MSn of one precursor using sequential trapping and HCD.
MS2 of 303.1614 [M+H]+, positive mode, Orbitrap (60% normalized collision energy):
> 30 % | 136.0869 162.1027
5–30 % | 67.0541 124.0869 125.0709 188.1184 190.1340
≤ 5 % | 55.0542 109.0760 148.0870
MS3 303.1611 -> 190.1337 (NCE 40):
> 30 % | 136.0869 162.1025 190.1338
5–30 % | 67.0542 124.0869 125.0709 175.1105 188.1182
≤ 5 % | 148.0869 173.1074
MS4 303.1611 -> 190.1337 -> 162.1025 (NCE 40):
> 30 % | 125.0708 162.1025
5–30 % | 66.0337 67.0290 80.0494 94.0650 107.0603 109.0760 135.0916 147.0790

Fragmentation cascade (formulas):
C16H20FN4O+ -(C5H4FNO)-> C11H16N3+ -(C2H4)-> C9H12N3+
Q: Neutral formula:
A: C16H19FN4O
Q: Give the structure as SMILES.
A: c1(OCC2CCN(c3nc(C)cc(C)n3)C2)ccc(F)cn1
